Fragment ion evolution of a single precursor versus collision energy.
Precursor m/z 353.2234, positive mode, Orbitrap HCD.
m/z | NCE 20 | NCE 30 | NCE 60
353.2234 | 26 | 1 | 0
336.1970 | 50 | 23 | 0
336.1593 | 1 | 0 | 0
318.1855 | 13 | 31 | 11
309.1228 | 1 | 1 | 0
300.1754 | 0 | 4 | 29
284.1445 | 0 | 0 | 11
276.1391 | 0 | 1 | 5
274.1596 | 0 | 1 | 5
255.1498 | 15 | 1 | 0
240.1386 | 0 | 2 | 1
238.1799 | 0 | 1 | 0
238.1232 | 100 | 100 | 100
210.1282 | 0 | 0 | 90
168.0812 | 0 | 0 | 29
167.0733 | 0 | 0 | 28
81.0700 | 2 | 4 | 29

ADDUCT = [M+H]+
FRAGMENTS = 336.1970 C22H26NO2+; 318.1855 C22H24NO+; 300.1754 C22H22N+; 255.1498 C16H19N2O+; 238.1232 C16H16NO+; 210.1282 C15H16N+; 168.0812 C12H10N+; 167.0733 C12H9N+
FORMULA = C22H28N2O2
SMILES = CC(C)c1ccc(-c2ccc(NC3CCC(O)CC3)c(C(N)=O)c2)cc1
NAME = Grp94 Inhibitor-1
